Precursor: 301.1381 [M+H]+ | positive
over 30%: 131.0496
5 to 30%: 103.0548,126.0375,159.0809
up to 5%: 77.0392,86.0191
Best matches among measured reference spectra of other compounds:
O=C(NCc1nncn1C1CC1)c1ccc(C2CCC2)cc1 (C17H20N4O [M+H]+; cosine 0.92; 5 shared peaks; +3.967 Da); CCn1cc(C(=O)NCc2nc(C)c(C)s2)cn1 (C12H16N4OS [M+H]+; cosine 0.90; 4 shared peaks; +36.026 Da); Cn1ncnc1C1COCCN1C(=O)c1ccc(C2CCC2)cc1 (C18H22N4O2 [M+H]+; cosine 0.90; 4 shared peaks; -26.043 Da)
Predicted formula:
C17H20N2OS
Indicative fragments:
77.0392 = phenyl
Assigned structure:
Cc1nc(CNC(=O)c2ccc(C3CCC3)cc2)sc1C
Instrument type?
Bruker timsTOF Pro 2
Collision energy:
40 eV
